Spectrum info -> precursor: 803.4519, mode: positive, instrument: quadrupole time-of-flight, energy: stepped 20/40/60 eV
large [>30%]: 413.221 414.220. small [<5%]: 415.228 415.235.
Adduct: [2M+Na]+
Formula: C25H30N2O2
Fragments: 413.221 C25H30N2NaO2+
Rdbe: 12
